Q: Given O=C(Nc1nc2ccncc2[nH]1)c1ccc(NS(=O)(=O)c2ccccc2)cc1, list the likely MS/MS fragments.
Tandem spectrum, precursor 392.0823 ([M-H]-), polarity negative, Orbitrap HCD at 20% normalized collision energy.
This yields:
mz,intensity
392.082,100
232.043,14
159.030,9
251.081,2
